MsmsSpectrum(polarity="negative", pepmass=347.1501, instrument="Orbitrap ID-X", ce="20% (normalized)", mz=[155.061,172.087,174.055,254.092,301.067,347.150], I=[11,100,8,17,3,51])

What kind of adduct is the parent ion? [M-H]-. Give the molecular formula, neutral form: C20H20N4O2. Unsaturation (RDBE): 13. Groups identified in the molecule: amide; benzene ring; indole. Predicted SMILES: Cc1[nH]c2ccccc2c1C=NNC(=O)CCC(=O)Nc1ccccc1. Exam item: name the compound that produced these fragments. 4-{2-[(2-methyl-1H-indol-3-yl)methylene]hydrazino}-4-oxo-N-phenylbutanamide.
